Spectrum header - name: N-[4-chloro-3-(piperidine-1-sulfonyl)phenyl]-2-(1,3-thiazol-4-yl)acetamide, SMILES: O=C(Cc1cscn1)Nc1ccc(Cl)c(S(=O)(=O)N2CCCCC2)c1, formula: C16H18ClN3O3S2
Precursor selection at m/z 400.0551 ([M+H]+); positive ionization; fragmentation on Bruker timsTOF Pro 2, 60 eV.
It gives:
**DOMINANT (30-100%)** 98.0068
**INTERMEDIATE (5-30%)** 70.9961 84.0817 126.0015
**MINOR (0-5%)** 126.0115
CCS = 188.6
